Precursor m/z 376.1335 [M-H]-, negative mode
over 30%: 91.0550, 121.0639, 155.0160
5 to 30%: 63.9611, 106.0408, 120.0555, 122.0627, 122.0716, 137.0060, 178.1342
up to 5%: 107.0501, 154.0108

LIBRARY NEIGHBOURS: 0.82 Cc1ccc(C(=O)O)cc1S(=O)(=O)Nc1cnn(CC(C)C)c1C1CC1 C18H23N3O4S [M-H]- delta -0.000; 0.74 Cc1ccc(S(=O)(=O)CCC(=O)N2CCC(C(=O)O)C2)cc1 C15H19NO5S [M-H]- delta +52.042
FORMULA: C18H23N3O4S
FRAGMENTS: 155.0160 C7H7O2S-; 122.0716 C6H8N3-; 121.0639 C8H9O-; 91.0550 C7H7-; 63.9611 O2S-
SMILES: O=S(=O)(Nc1cnn(CC(C)C)c1C1CC1)c1ccc(C)c(C(=O)O)c1
INSTRUMENT: Bruker timsTOF Pro 2
COLLISION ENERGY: 60 eV
CCS: 193.0
